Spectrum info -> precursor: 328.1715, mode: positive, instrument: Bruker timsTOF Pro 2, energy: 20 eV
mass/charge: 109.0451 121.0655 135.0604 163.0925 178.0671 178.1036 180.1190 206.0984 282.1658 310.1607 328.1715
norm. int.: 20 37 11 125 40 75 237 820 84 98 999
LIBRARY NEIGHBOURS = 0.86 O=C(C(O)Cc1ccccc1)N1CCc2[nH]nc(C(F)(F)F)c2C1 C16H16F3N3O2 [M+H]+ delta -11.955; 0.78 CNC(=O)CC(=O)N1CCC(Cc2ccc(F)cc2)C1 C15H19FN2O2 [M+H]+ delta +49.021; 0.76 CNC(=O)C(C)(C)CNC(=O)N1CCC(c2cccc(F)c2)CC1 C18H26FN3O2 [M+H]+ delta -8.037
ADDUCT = [M+H]+
CANDIDATE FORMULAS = C20H22FNO2 (+2.3 ppm), C20H25NOS (-4.5 ppm), C15H25N3O3S (+7.8 ppm), C14H27ClFNO4 (+9.0 ppm); 32 CHNOPSFCl formulas within 10 ppm
FORMULA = C20H22FNO2
SMILES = O=C(C(O)Cc1ccccc1)N1CCC(c2ccc(F)cc2)CC1
